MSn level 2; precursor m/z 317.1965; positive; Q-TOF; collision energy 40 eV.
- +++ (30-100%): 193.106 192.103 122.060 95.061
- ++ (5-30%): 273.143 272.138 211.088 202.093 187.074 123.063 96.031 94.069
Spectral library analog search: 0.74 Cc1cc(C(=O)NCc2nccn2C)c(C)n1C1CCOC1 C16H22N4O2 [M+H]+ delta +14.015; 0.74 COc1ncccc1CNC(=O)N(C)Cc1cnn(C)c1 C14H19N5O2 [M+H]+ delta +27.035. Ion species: [M+H]+. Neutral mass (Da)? 316.1899. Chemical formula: C17H24N4O2. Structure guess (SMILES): Cc1cc(C(=O)N(C)Cc2nccn2C)c(C)n1C1CCOC1. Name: N,2,5-trimethyl-N-[(1-methyl-1H-imidazol-2-yl)methyl]-1-(oxolan-3-yl)-1H-pyrrole-3-carboxamide.
